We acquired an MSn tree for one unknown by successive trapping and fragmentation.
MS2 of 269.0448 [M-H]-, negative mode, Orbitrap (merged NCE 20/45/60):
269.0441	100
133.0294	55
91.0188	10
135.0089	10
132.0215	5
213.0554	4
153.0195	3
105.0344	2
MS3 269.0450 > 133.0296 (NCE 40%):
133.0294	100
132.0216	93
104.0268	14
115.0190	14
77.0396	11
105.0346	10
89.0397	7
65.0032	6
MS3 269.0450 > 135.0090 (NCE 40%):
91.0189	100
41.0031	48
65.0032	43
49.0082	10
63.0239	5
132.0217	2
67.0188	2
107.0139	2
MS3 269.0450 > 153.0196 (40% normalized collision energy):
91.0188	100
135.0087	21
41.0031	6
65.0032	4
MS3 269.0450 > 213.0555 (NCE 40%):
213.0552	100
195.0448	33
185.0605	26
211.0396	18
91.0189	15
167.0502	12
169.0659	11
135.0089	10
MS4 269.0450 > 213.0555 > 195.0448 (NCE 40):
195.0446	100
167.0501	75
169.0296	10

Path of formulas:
C15H9O5- -(C7H4O3)-> C8H5O2-
C15H9O5- -(C2O2)-> C13H9O3- -(H2O)-> C13H7O2-
FORMULA: C15H10O5
NAME: 7,3',4'-Trihydroxyflavone
SMILES: O=c1cc(-c2ccc(O)c(O)c2)oc2cc(O)ccc12
REPORTED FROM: Vicia faba, Trigonella foenum-graecum, Sophora mollis, among others
